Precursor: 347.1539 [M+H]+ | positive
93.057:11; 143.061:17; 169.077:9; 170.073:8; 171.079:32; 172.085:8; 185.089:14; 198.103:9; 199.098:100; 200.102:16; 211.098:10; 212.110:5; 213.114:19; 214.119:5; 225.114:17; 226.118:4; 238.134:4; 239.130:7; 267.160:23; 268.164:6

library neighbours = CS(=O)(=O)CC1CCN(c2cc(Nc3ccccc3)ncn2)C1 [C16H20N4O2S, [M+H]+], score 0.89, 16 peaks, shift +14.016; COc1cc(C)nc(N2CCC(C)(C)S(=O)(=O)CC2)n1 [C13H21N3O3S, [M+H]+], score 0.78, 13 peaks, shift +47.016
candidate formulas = C9H24ClFN8OS (0.0 ppm), C17H22N4O2S (+0.8 ppm), C13H24F2O8 (+7.8 ppm), C15H21F3N4S (+7.9 ppm); 68 CHNOPSFCl formulas within 10 ppm
formula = C17H22N4O2S
precursor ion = C17H23N4O2S+
fragments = 267.160 C16H19N4+, 225.114 C13H13N4+, 213.114 C12H13N4+, 211.098 C12H11N4+, 199.098 C11H11N4+, 198.103 C12H12N3+, 143.061 C9H7N2+, 93.057 C6H7N+
smiles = CS(=O)(=O)C1CCCN(c2cc(Nc3ccccc3)ncn2)CC1
instrument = Bruker timsTOF Pro 2
collision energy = 60 eV
ccs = 181.0
